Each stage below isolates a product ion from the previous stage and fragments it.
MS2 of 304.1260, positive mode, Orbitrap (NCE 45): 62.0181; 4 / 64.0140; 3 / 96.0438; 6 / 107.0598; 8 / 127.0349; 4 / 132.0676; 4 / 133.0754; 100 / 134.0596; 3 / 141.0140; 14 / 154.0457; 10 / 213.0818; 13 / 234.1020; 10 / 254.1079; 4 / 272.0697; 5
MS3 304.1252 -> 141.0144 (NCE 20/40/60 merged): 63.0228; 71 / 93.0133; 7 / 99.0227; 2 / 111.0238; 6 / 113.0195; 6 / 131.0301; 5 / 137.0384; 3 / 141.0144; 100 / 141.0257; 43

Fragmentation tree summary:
C16H16F2N3O+ -(C9H13N3)-> C7H3F2O+
ADDUCT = [M+H]+
FORMULA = C16H15F2N3O
SMILES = CN(C(=O)c1c(F)cccc1F)C1CN(c2ccccn2)C1
